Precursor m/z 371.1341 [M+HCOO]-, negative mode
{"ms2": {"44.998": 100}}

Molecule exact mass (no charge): 326.1354
Formula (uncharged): C15H17F3N4O
functional_groups: amide; benzene ring; trifluoromethyl
Can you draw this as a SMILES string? CCC(=O)NCc1cn(C(C)c2ccc(C(F)(F)F)cc2)nn1
Which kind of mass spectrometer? Orbitrap ID-X
Energy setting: NCE 20
